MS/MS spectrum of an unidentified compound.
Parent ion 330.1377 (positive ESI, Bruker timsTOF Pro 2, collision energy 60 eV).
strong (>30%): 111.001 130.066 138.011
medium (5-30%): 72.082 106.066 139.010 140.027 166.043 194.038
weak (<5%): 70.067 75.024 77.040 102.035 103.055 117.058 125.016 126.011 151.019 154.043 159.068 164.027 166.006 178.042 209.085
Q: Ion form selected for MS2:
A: [M+H]+
Q: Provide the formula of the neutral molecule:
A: C18H20ClN3O
Q: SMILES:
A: CN(CCc1ccncc1)C1CCN(c2ccccc2Cl)C1=O
